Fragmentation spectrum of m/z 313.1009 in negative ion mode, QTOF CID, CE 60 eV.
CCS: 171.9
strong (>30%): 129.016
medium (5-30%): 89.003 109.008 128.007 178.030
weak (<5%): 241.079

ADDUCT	[M-H]-
NEUTRAL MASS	314.1078
PRECURSOR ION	C14H15F2N2O4-
FRAGMENTS	241.079 C11H11F2N2O2-; 129.016 C6H3F2O-; 89.003 C6HO-
FORMULA	C14H16F2N2O4
GROUPS	amide, phenol, carbamate, benzene ring, piperazine, aryl fluoride
SMILES	CCOC(=O)N1CCN(C(=O)c2c(O)cc(F)cc2F)CC1
